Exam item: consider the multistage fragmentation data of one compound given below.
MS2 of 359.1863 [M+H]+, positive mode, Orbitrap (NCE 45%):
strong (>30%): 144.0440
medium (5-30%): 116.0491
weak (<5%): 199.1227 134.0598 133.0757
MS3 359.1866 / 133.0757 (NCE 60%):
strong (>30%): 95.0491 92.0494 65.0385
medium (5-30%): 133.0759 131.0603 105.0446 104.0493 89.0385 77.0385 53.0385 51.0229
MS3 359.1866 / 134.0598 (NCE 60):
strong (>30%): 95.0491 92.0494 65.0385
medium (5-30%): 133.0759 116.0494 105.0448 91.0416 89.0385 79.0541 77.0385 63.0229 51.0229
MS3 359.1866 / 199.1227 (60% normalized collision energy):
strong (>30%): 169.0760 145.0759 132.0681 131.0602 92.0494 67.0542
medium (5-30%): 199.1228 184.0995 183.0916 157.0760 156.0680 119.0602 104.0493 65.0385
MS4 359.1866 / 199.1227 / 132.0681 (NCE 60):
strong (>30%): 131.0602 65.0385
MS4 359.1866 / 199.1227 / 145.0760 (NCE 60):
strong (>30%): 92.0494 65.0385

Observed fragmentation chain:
C22H23N4O+, minus C14H14N2O gives C8H9N2+
C22H23N4O+, minus C14H15N3 gives C8H8NO+
C22H23N4O+, minus C9H8N2O gives C13H15N2+, minus C5H7 gives C8H8N2+
C22H23N4O+, minus C9H8N2O gives C13H15N2+, minus C4H6 gives C9H9N2+
{"formula": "C22H22N4O", "smiles": "c1(C)cc(C#N)ccc1C(=O)N1CCC(Cc2nc3ccccc3[nH]2)CC1"}
